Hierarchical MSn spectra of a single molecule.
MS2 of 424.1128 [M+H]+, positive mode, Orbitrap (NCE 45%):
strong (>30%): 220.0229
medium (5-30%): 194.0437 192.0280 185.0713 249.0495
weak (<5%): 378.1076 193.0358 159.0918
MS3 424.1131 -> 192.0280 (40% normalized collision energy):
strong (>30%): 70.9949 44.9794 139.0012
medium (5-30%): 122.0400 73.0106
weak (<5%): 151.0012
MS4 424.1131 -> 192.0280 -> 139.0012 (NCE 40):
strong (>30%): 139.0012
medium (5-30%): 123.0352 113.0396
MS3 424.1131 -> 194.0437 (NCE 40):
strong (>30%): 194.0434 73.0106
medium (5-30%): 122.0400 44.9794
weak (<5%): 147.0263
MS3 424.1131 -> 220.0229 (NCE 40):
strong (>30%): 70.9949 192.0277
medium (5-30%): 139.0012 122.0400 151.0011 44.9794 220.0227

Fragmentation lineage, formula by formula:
C22H19FN3O3S+ -(C12H12N2O3)-> C10H7FNS+ -(C3H3N)-> C7H4FS+
C22H19FN3O3S+ -(C12H10N2O3)-> C10H9FNS+
C22H19FN3O3S+ -(C11H12N2O2)-> C11H7FNOS+
- Neutral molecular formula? C22H18FN3O3S
- What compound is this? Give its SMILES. Cc1nc(-c2ccccc2F)sc1C(=O)NC(Cc1c[nH]c2ccccc12)C(=O)O
